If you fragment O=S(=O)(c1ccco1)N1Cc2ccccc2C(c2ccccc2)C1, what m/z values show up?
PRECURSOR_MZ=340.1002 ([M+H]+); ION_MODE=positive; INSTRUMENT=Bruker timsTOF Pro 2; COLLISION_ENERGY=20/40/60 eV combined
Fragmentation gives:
> 30 %: [193.102 [C15H13+]	178.079 [C14H10+]	115.055 [C9H7+]]
5–30 %: [91.055 [C7H7+]	262.054 [C13H12NO3S+]	130.066 [C9H8N+]	165.071 [C13H9+]	130.980 [C4H3O3S+]]
